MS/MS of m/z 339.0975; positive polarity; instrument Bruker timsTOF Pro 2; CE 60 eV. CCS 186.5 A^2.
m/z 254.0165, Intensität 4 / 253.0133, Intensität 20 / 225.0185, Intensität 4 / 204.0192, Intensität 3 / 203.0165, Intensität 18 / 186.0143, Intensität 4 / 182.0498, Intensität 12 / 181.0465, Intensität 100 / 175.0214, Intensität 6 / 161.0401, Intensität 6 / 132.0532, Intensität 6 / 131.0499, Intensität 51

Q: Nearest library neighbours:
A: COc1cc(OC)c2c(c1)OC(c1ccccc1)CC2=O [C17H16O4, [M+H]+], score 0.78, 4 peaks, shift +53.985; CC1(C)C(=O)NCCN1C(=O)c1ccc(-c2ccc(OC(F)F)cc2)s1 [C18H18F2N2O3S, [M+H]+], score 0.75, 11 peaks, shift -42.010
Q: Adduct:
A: [M+H]+
Q: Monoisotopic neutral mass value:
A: 338.0901
Q: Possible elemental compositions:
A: C16H16F2N2O2S (+0.5 ppm), C13H14F4N2O4 (+3.7 ppm), C18H17ClF2O2 (+5.1 ppm); 97 CHNOPSFCl formulas within 10 ppm
Q: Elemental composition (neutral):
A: C16H16F2N2O2S
Q: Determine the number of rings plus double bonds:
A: 9
Q: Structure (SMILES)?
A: O=C(NC1CCNC1)c1ccc(-c2ccc(OC(F)F)cc2)s1
